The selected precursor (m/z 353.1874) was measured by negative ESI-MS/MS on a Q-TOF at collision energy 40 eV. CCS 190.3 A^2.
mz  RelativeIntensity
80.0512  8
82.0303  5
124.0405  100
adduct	[M-H]-
formula	C21H26N2O3
smiles	Cc1ccc(C2CCCCN2C(=O)CCn2c(C)cc(O)cc2=O)cc1
name	4-hydroxy-6-methyl-1-{3-[2-(4-methylphenyl)piperidin-1-yl]-3-oxopropyl}-1,2-dihydropyridin-2-one
